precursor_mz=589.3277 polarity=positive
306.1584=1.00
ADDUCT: [2M+Na]+
FORMULA: C17H21N3O
INSTRUMENT: Bruker timsTOF Pro 2
COLLISION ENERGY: 20 eV
CCS: 246.0
